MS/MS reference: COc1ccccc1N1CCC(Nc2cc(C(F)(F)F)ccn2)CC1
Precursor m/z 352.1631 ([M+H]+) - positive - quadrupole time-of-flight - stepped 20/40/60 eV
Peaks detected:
<mass_to_charge>120.0448 121.0525 133.0520 134.0604 136.0763 162.0918 174.0918 175.0984 190.1234 201.0641 229.0954 352.1641</mass_to_charge>
<intensity>293 364 41 91 589 146 91 46 935 189 256 999</intensity>
<ion>"C7H6NO+" "C7H7NO+" "C8H7NO+" "C8H8NO+" "C8H10NO+" "C10H12NO+" "C11H12NO+" "C11H13NO+" "C12H16NO+" "C9H8F3N2+" "C11H12F3N2+" "C18H21F3N3O+"</ion>
Collision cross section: 180.1
